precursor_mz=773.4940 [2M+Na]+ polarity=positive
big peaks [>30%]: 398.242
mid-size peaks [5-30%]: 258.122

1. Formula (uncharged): C21H33N3O3
2. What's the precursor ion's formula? C42H66N6NaO6+
3. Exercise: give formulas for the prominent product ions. 398.242 C21H33N3NaO3+, 258.122 C12H17N3NaO2+
4. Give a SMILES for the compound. CCCN(C(=O)c1cn2c(n1)COCC2)C1CC(OCC)C12CCCCC2
5. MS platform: Bruker timsTOF Pro 2
6. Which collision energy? 60 eV
7. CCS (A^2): 286.8
